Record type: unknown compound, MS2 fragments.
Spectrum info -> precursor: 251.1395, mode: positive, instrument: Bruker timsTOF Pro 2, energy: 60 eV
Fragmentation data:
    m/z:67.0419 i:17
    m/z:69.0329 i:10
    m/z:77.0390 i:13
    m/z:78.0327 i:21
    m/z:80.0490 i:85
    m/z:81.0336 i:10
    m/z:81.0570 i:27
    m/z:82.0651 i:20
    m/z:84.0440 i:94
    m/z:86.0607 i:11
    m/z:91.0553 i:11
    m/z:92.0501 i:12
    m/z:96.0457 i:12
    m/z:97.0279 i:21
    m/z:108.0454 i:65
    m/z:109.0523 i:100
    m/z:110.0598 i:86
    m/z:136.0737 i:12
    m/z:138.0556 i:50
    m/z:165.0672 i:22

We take [M+H]+, so the intact neutral weighs 251.1395 - 1.0073 = 250.1322 Da.
Exam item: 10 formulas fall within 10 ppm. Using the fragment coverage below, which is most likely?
C13H18N2O3 +1.9 ppm, 98%
C7H19N6O2P +6.0 ppm, 75%
C11H15FN6 -8.0 ppm, 59%
We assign C13H18N2O3, which fits the MS/MS peaks best (+1.9 ppm; RDBE = 6).
Reading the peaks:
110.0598 C6H8NO+, loss of C7H11NO2
109.0523 C6H7NO+, loss of C7H12NO2
108.0454 C6H6NO+, loss of C7H13NO2
84.0440 C4H6NO+, loss of C9H13NO2
80.0490 C5H6N+, loss of C8H13NO3
Everything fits CC1CN(C(=O)c2ccc(=O)n(C)c2)CC(C)O1, a C13H18N2O3 molecule.
